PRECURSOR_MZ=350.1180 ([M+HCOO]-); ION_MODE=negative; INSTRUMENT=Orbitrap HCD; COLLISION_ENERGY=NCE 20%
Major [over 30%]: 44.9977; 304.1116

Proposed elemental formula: C15H19N3O2S. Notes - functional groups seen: amide, thiophene, pyrazole. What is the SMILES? O=C(Cc1ccsc1)Nc1cnn(CC2CCCCO2)c1.
